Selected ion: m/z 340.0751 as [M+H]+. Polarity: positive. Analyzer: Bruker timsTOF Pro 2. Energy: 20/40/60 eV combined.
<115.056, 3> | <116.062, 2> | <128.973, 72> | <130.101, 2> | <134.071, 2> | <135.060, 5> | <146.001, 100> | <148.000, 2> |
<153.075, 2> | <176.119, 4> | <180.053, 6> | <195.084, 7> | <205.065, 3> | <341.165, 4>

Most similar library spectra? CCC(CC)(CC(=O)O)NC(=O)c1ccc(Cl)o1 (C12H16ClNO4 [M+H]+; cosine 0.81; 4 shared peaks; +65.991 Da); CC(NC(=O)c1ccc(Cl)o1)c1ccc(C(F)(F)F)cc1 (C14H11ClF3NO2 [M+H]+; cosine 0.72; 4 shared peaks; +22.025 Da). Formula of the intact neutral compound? C16H15ClFNO4. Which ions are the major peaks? 146.001 C5H5ClNO2+; 135.060 C9H8F+; 128.973 C5H2ClO2+. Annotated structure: COC(=O)CC(C)(NC(=O)c1ccoc1Cl)c1ccc(F)cc1.
